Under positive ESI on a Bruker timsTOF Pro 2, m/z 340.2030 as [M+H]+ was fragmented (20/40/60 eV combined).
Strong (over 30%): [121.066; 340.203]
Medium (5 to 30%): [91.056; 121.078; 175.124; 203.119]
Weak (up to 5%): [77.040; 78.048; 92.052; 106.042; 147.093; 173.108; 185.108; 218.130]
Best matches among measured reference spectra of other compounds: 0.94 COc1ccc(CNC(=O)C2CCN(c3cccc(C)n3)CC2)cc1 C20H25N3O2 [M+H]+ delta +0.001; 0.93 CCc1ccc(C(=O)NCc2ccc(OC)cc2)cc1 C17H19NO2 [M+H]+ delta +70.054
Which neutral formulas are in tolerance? C14H31Cl2N5 (+0.2 ppm), C11H27FN7O2P (+2.8 ppm), C20H25N3O2 (+3.1 ppm); 27 CHNOPSFCl formulas within 10 ppm
Predicted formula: C20H25N3O2
Assign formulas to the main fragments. 203.119 C12H15N2O+; 175.124 C11H15N2+; 121.078 C7H9N2+; 121.066 C8H9O+; 91.056 C7H7+
What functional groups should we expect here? amide, methoxy, benzene ring, pyridine, piperidine
Canonical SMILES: COc1ccc(CNC(=O)C2CCN(c3cc(C)ccn3)CC2)cc1
Known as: N-[(4-methoxyphenyl)methyl]-1-(4-methylpyridin-2-yl)piperidine-4-carboxamide
